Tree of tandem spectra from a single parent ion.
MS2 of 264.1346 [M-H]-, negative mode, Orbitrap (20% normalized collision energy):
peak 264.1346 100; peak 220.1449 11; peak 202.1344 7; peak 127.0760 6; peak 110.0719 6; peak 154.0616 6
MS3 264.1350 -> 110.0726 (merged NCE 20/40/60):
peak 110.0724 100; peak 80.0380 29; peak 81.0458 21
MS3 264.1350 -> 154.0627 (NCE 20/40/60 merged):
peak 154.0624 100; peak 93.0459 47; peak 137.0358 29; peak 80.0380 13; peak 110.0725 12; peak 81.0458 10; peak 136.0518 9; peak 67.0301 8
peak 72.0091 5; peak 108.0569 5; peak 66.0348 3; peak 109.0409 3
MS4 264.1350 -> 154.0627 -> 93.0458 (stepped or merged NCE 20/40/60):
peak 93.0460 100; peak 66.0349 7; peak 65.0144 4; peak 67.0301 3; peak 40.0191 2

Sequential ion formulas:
C13H18N3O3- -(C8H10O3)-> C5H8N3-
C13H18N3O3- -(C7H10O)-> C6H8N3O2- -(CH3NO2)-> C5H5N2-
Best-fit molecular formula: C13H19N3O3. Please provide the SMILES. CC1(C)CC(C(=O)NC(Cc2cnc[nH]2)C(=O)O)C1.
